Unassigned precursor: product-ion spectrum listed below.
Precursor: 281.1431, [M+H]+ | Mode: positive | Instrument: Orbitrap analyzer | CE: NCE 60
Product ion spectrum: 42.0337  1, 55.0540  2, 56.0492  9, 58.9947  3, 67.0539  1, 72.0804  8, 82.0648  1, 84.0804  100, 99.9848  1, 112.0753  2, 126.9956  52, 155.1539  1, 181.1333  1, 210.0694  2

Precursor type [M+H]+; M(neutral) = 281.1431 - 1.0073 = 280.1358 Da.
Candidate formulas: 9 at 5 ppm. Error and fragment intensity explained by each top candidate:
C13H20N4OS +0.1 ppm, 100%
C12H22ClFN2O2 +1.6 ppm, 97%
C11H22FN2O3P +2.2 ppm, 98%
C10H18F2N4O3 +4.0 ppm, 98%
With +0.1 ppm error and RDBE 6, C13H20N4OS fits the fragments better than the alternatives.
Product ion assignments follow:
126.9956 C4H3N2OS+, loss of C9H18N2
84.0804 C5H10N+, loss of C8H11N3OS
72.0804 C4H10N+, loss of C9H11N3OS
56.0492 C3H6N+, loss of C10H15N3OS
Portions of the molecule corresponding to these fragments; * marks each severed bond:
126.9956 *C(=O)Nc1nccs1
84.0804 *CN1CCCC1
72.0804 *N1CCCC1
Answer: C13H20N4OS, O=C(Nc1nccs1)N1CCCC1CN1CCCC1
Stereo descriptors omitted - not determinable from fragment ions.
